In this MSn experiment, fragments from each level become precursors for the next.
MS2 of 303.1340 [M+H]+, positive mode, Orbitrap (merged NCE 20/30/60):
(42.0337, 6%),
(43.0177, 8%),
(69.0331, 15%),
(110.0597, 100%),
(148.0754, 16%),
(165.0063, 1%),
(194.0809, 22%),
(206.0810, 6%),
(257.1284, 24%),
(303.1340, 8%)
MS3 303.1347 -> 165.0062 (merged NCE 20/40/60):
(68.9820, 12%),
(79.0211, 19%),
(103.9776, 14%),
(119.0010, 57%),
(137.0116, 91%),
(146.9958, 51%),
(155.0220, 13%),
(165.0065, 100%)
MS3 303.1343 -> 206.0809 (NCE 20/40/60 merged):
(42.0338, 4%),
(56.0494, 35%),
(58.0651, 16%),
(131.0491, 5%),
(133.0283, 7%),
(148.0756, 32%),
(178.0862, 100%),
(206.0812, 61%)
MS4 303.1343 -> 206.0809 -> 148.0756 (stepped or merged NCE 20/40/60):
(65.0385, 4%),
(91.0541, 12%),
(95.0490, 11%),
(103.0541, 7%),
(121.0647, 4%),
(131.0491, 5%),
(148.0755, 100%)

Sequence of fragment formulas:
C16H19N2O4+ -(C5H7NO)-> C11H12NO3+ -(C2H2O2)-> C9H10NO+
formula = C16H18N2O4
smiles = c1ccc2c(c1)OCCN(Cc1nc(C)c(C)o1)C2C(=O)O
